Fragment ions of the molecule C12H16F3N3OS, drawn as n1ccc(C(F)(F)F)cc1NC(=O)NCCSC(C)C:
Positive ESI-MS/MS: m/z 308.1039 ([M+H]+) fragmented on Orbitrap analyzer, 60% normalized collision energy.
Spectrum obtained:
30-100%: [61.0107 [C2H5S+]; 164.0319; 189.0272 [C7H4F3N2O+]]
5-30%: [103.0576 [C5H11S+]; 146.0213 [C6H3F3N+]; 163.0479 [C6H6F3N2+]]
0-5%: [44.0496 [C2H6N+]; 104.0163 [C3H6NOS+]; 106.0651]
